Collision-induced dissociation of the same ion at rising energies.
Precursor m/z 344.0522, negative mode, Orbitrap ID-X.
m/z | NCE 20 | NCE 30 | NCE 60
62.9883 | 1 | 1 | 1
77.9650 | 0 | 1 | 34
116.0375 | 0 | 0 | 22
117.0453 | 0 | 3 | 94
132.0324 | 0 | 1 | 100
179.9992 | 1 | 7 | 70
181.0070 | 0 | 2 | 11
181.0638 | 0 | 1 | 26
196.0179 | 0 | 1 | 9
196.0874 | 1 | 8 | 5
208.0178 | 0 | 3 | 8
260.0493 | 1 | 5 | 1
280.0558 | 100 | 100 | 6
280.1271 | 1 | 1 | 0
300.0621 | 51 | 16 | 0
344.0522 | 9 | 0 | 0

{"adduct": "[M-H]-", "fragments": "300.0621 C12H12F2N3O2S-; 280.0558 C12H11FN3O2S-; 117.0453 C7H5N2-; 116.0375 C7H4N2-; 77.9650 NO2S-", "formula": "C13H13F2N3O4S", "smiles": "O=C(O)C1CN(S(=O)(=O)c2c[nH]c3ncccc23)CCC1(F)F"}
